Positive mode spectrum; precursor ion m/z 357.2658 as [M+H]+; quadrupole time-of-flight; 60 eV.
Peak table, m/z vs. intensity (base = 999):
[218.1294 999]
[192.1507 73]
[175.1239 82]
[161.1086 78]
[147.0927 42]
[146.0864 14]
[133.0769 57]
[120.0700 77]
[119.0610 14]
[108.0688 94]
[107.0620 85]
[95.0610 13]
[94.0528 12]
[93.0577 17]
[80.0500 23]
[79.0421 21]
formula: C21H32N4O
smiles: O=C(NCC1CCN(c2ccncc2)CC1)NC1CC1C1CCCCC1
